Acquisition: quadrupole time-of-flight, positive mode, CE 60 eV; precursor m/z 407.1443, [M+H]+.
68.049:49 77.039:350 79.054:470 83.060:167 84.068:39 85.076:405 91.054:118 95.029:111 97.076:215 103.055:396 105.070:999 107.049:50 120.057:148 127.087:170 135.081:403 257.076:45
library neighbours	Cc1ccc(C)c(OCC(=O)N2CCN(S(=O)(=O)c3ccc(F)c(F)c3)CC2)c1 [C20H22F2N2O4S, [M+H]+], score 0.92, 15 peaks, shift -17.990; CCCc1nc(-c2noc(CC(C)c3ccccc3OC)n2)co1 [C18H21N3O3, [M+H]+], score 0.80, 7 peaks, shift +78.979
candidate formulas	C20H23FN2O4S (+1.9 ppm), C16H25F2N4O2PS (-8.3 ppm), C17H31Cl2F2O2P (-9.0 ppm); 174 CHNOPSFCl formulas within 10 ppm
formula	C20H23FN2O4S
fragments	135.081 C9H11O+; 105.070 C8H9+; 103.055 C8H7+; 85.076 C4H9N2+; 79.054 C6H7+
diagnostic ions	91.054 = benzyl/tropylium; 77.039 = phenyl
smiles	CCc1ccccc1OCC(=O)N1CCN(S(=O)(=O)c2ccc(F)cc2)CC1
name	2-(2-ethylphenoxy)-1-[4-(4-fluorobenzenesulfonyl)piperazin-1-yl]ethan-1-one
